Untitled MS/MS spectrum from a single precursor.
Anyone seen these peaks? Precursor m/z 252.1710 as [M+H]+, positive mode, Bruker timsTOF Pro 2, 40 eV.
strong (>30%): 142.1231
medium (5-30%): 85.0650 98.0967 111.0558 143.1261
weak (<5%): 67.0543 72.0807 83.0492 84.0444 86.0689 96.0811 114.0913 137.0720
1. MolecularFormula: C13H21N3O2
2. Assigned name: 6-methyl-2-{1-[methyl({[(2S)-oxolan-2-yl]methyl})amino]ethyl}pyrimidin-4-ol
3. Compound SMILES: Cc1cc(O)nc(C(C)N(C)CC2CCCO2)n1
